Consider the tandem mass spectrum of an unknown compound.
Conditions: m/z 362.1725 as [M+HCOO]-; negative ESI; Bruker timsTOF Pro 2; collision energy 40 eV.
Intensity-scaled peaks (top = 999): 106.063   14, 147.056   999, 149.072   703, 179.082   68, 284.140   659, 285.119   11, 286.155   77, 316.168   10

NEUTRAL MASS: 317.1739
FORMULA: C17H23N3O3
SMILES: CCc1noc(CC)c1CNC(=O)c1cccc(C(N)CO)c1
